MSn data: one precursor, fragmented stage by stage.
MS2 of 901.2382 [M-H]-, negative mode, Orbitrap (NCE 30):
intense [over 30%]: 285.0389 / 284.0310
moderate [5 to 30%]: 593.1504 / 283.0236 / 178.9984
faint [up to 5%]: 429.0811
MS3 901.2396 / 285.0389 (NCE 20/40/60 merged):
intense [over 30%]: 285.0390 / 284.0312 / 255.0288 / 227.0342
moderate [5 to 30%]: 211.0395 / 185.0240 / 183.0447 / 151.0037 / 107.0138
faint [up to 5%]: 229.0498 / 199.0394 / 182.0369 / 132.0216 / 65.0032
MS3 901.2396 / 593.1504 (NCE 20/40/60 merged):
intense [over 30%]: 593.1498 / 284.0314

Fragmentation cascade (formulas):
C42H45O22-, minus C15H16O7 gives C27H29O15-
- Elemental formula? C42H46O22
- Where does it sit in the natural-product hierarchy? Shikimates and Phenylpropanoids > Flavonoids > Flavonols
- Which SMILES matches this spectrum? CC1OC(OC2C(Oc3c(-c4ccc(O)cc4)oc4cc(OC5OC(CO)C(O)C(O)C5OC(=O)C=Cc5ccc(O)cc5)cc(O)c4c3=O)OC(CO)C(O)C2O)C(O)C(O)C1O
